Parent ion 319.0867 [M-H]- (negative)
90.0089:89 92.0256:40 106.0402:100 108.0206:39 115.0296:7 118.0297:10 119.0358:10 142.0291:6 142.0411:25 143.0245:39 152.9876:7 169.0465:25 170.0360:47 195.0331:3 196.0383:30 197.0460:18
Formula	C14H16N4O3S
Smiles	CC(C)Oc1ccc(S(=O)(=O)Nc2nn(C)cc2C#N)cc1
Instrument	Bruker timsTOF Pro 2
Collision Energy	60 eV
Ccs	191.9
